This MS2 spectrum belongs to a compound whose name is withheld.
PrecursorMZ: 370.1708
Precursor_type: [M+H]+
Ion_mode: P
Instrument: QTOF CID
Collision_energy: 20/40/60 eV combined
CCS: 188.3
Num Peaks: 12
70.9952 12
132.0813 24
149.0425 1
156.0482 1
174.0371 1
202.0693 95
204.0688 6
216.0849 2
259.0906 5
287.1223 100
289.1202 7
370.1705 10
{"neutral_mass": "369.1623", "fragments": "287.1223 C16H19N2OS+, 259.0906 C14H15N2OS+, 202.0693 C12H12NS+", "formula": "C19H23N5OS", "rdbe": "11", "groups": "tertiary amine; benzene ring; morpholine; thiazole", "smiles": "CCc1ccc(-c2nc(CN3CCOCC3c3ncnn3C)cs2)cc1"}
